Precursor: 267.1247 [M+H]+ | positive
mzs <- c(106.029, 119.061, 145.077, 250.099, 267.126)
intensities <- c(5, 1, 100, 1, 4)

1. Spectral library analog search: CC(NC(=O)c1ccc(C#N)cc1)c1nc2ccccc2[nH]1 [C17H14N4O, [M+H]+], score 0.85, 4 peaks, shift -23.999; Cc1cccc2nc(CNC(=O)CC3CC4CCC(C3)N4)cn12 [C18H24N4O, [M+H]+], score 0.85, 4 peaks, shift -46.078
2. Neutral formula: C15H14N4O
3. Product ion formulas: 145.077 C9H9N2+; 106.029 C6H4NO+
4. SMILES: c1cccc2nc(C(C)NC(=O)c3cccnc3)[nH]c12
5. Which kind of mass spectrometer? Orbitrap ID-X
6. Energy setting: NCE 30%
